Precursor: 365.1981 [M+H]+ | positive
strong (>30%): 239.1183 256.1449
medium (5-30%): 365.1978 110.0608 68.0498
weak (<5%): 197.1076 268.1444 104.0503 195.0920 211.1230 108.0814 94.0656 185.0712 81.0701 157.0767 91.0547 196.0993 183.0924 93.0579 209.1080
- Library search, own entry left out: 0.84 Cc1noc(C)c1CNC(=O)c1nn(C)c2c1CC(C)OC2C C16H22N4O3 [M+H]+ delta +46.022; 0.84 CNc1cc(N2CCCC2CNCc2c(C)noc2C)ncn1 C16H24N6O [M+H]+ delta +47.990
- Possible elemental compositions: C15H30Cl2N6 (-0.2 ppm), C21H24N4O2 (+2.5 ppm), C11H22F2N10O2 (+3.6 ppm); 49 CHNOPSFCl formulas within 10 ppm
- what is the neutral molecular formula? C21H24N4O2
- Can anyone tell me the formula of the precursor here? C21H25N4O2+
- Product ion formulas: 256.1449 C15H18N3O+; 239.1183 C15H15N2O+; 110.0608 C6H8NO+
- What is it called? N-[(3,5-dimethyl-1,2-oxazol-4-yl)methyl]-3-phenyl-5H,6H,7H,8H,9H-imidazo[1,5-a]azepine-1-carboxamide
- Give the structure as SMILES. Cc1noc(C)c1CNC(=O)c1nc(-c2ccccc2)n2c1CCCCC2
- MS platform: Bruker timsTOF Pro 2
- Which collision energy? stepped 20/40/60 eV
- CCS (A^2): 196.3
